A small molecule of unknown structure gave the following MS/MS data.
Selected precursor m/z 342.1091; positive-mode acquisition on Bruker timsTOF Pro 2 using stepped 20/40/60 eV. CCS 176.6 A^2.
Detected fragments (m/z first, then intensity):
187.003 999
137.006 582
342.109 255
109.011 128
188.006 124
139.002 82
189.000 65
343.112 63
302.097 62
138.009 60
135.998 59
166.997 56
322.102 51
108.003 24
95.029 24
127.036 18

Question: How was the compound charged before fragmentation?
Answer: [M+H]+
Question: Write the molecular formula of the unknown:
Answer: C15H17F2N3O2S
Question: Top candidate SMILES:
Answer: CN1C(=O)NC2CN(C(=O)c3ccc(SC(F)F)cc3)CCC21
